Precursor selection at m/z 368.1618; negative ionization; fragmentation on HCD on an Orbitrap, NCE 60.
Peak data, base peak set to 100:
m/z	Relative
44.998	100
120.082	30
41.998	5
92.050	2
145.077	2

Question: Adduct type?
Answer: [M+HCOO]-
Question: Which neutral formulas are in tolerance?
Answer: C19H21N3O2 (+0.7 ppm), C11H22F5N3O2 (+1.2 ppm), C9H19F2N9O2 (+1.9 ppm), C13H27Cl2N5 (-2.3 ppm), C17H26NO3P (-4.4 ppm); 16 CHNOPSFCl formulas within 5 ppm
Question: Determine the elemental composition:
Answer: C19H21N3O2
Question: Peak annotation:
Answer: 120.082 C8H10N-; 41.998 CNO-
Question: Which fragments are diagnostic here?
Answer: 41.998 = cyanate
Question: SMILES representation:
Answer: c1(C)cc(C)cc(NC(=O)NC2CCN(c3ccccc3)C2=O)c1
Question: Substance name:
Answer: 1-(3,5-DIMETHYLPHENYL)-3-(2-OXO-1-PHENYLPYRROLIDIN-3-YL)UREA
